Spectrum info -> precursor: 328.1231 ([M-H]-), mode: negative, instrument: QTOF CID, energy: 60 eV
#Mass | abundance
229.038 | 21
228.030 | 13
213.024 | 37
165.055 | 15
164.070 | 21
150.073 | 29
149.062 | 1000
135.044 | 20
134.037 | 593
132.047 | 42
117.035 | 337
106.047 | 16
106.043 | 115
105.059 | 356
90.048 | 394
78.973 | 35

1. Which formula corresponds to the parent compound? C15H23NO5S
2. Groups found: ester; alcohol; methoxy; sulfonamide; benzene ring
3. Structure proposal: COC(=O)c1cccc(S(=O)(=O)NC(C)(C)C(C)(C)O)c1C
4. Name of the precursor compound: methyl 3-[(3-hydroxy-2,3-dimethylbutan-2-yl)sulfamoyl]-2-methylbenzoate
